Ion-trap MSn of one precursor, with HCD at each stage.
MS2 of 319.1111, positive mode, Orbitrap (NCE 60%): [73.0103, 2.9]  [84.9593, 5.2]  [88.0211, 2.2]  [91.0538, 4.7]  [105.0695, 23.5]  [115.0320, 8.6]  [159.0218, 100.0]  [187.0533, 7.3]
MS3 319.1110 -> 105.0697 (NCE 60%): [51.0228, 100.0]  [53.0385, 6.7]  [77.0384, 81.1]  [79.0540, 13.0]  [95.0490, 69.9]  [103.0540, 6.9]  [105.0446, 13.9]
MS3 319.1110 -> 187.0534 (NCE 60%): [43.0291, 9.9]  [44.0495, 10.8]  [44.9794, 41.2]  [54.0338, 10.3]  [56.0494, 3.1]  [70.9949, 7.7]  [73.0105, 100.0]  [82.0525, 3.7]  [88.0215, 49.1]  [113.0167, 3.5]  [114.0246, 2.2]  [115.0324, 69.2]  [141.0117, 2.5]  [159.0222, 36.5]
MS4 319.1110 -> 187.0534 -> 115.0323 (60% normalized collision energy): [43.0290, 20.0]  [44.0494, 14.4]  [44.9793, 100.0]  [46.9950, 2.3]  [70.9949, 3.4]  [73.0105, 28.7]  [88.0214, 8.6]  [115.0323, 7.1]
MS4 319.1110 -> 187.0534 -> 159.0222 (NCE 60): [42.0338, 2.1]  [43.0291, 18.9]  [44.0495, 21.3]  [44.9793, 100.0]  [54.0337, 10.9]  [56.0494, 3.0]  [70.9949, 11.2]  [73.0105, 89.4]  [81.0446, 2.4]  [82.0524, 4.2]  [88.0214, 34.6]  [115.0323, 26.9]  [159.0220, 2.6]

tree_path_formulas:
C16H19N2O3S+ -(C8H10N2O3S)-> C8H9+
C16H19N2O3S+ -(C9H8O)-> C7H11N2O2S+ -(C3H4O2)-> C4H7N2S+
C16H19N2O3S+ -(C9H8O)-> C7H11N2O2S+ -(C2H4)-> C5H7N2O2S+
Adduct: [M+H]+. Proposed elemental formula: C16H18N2O3S. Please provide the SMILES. C(CC(=O)Nc1nc(C)c(C(=O)OCC)s1)c1ccccc1.
